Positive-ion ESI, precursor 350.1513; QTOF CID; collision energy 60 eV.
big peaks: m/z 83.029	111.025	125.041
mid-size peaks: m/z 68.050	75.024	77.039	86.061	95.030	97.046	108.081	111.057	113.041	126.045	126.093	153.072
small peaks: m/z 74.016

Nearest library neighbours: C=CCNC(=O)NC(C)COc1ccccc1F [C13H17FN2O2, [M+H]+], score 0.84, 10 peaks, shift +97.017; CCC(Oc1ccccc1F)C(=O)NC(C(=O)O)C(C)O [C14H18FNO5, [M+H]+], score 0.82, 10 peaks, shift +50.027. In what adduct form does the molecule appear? [M+H]+. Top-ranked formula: C17H20FN3O4. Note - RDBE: 9. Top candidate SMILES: CCC(Oc1ccccc1F)C(=O)N1CC(O)CC1c1nc(C)no1.
